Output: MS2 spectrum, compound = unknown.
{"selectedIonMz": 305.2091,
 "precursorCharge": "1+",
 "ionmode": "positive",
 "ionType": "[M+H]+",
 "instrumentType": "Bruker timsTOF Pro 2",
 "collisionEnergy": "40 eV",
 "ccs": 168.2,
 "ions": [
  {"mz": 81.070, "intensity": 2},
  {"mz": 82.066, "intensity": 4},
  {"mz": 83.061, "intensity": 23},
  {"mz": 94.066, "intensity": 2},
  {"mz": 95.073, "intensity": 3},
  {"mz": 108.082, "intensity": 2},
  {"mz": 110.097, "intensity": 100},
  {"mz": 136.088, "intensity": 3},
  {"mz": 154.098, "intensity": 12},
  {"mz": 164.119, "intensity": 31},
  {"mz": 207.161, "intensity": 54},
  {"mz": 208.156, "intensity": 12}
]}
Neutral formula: C15H24N6O. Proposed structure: CCc1noc(CN2CCCC(Cn3nc(C)nc3C)C2)n1.
